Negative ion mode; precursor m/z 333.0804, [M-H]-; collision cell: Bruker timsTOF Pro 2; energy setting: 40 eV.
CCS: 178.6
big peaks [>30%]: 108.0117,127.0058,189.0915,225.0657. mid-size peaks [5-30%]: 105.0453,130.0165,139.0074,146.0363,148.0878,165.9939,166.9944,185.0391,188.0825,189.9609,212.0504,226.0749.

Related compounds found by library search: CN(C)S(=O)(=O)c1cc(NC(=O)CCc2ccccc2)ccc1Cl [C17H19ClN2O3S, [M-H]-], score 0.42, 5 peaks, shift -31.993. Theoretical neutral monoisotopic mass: 334.0866. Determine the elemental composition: C12H19ClN4O3S. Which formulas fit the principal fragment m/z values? 185.0391 C7H9N2O2S-; 139.0074 C6H4ClN2-; 127.0058 C5H4ClN2-. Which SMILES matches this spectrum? CCCNC(=O)CNS(=O)(=O)c1cnc(NCC)c(Cl)c1.
